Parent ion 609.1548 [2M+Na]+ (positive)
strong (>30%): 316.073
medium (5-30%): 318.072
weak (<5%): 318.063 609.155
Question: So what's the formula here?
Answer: C13H15N3O3S
Question: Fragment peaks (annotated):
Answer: 316.073 C13H15N3NaO3S+
Question: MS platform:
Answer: Bruker timsTOF Pro 2
Question: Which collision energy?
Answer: 20 eV
Question: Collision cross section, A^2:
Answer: 238.2
